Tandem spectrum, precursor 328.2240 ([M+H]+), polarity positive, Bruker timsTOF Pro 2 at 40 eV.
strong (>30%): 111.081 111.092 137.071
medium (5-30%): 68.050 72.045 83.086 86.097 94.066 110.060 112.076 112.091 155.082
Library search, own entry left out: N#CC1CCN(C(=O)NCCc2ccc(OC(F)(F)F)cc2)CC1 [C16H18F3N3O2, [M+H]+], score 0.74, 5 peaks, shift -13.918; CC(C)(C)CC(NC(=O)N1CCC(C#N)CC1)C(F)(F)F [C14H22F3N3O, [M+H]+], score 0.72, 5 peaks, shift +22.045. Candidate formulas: C9H29N9O2S (+0.7 ppm), C19H28F3N (-2.0 ppm), C16H29N3O4 (+2.8 ppm), C9H26FN9O3 (+7.5 ppm), C11H27F2N7O2 (-8.3 ppm); 18 CHNOPSFCl formulas within 10 ppm. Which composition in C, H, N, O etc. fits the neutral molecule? C16H29N3O4. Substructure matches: carboxylic acid; amide; urea; piperidine. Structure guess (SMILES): CCC(CC)(CC(=O)O)NC(=O)C1CCN(C(=O)N(C)C)CC1.
